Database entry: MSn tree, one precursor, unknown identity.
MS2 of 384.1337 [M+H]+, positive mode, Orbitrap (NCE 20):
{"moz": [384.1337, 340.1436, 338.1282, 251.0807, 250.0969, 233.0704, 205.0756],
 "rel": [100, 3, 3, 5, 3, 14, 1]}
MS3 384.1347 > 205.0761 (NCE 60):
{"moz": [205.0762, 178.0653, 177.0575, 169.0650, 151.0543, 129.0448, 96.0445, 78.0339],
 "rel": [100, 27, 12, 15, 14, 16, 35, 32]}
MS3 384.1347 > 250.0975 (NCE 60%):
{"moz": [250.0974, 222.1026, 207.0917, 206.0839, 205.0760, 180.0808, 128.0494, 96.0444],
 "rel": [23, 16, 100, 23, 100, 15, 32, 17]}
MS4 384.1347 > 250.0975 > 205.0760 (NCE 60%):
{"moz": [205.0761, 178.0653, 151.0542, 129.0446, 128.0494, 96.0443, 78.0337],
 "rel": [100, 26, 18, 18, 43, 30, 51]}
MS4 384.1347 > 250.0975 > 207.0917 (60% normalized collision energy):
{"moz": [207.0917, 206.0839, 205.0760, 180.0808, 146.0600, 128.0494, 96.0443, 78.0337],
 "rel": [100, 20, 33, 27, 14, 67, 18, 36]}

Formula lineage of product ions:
C23H18N3O3+ -(C9H9NO3)-> C14H9N2+
C23H18N3O3+ -(C8H6O2)-> C15H12N3O+ -(CH3NO)-> C14H9N2+
C23H18N3O3+ -(C8H6O2)-> C15H12N3O+ -(CHNO)-> C14H11N2+
Question: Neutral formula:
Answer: C23H17N3O3
Question: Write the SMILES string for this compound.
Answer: O=C(NC(C(=O)O)c1ccccc1)c1cc(-c2ccccn2)nc2ccccc12
